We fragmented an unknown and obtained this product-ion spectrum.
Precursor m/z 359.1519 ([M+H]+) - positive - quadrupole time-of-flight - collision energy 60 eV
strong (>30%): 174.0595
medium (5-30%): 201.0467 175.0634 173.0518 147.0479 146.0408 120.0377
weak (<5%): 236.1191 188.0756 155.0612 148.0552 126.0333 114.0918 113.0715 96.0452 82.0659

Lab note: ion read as [M+H]+, so M = 359.1519 - 1.0073 = 358.1446 Da.
A 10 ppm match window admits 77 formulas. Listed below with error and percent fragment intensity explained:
C12H27ClN4O4S +1.3 ppm, 97%
C18H19FN4O3 +1.4 ppm, 100%
C11H27N4O5PS +1.8 ppm, 98%
C18H22N4O2S -4.8 ppm, 95%
Candidate C18H19FN4O3 preferred (+1.4 ppm, RDBE 11); candidates such as C11H27N4O5PS achieve the same coverage only with more heteroatom kinds.
MS2 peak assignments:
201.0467 C11H6FN2O+, loss of C7H14N2O2
174.0595 C10H7FN2+, loss of C8H13N2O3
173.0518 C10H6FN2+, loss of C8H14N2O3
147.0479 C9H6FN+, loss of C9H14N3O3
146.0408 C9H5FN+, loss of C9H15N3O3
82.0659 C5H8N+, loss of C13H12FN3O3
These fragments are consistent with 1-[2-fluoro-4-(pyrimidin-5-yl)benzoyl]-2-(methoxymethyl)pyrrolidine-2-carboxamide, C18H19FN4O3 (COCC1(C(N)=O)CCCN1C(=O)c1ccc(-c2cncnc2)cc1F).
Stereochemistry: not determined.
